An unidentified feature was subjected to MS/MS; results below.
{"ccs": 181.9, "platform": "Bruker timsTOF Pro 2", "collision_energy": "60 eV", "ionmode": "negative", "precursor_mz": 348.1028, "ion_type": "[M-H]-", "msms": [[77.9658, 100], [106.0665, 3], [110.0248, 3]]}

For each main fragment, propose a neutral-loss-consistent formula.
110.0248 C5H4NO2-; 106.0665 C7H8N-; 77.9658 NO2S-
Which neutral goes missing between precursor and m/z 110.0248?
C11H14N2O2S
Proposed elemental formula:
C16H19N3O4S
What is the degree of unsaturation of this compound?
9
Which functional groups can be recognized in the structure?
amide, aniline nitrogen, sulfonamide, benzene ring, furan
Assigned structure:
o1c(C(=O)N2Cc3ccccc3N(C)CC2C)ccc1S(N)(=O)=O
